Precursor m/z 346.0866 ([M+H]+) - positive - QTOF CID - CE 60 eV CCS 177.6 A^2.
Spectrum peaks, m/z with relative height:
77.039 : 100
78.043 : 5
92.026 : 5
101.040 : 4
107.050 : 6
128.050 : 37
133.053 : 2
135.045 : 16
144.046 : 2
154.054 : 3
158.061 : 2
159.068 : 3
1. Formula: C16H15N3O4S
2. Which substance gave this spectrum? N-{[5-(4-methoxyphenyl)-1,2,4-oxadiazol-3-yl]methyl}benzenesulfonamide
3. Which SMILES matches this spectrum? COc1ccc(-c2nc(CNS(=O)(=O)c3ccccc3)no2)cc1
